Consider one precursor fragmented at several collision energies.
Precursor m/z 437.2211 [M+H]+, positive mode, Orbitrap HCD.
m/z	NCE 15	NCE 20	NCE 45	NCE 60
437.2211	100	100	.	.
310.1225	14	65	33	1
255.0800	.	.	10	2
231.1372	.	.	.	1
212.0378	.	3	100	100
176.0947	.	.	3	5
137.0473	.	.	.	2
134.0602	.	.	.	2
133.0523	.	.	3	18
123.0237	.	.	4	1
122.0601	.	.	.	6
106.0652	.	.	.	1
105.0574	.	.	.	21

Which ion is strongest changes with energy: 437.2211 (C21H33N4O4S+) at the low end, 212.0378 (C9H10NO3S+) at the high end.
FRAGMENTS	310.1225 C14H20N3O3S+; 255.0800 C11H15N2O3S+; 212.0378 C9H10NO3S+; 133.0523 C8H7NO+; 105.0574 C7H7N+
FORMULA	C21H32N4O4S
SMILES	Cc1ccc(C(=O)N2CCN(CC(=O)N3CCCCCC3)CC2)cc1NS(C)(=O)=O
